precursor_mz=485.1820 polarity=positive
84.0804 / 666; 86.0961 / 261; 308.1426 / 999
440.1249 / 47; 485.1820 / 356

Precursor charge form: [M+H]+. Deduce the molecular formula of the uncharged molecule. C22H27F3N4O3S. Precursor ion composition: C22H28F3N4O3S+. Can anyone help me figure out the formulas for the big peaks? 440.1249 C20H21F3N3O3S+; 308.1426 C15H22N3O2S+; 86.0961 C5H12N+; 84.0804 C5H10N+. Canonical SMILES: n1c(SCC(=O)Nc2ccc(OC(F)(F)F)cc2)c2c(n(CCCN(C)C)c1=O)CCCC2. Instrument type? Orbitrap ID-X. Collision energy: NCE 20%.
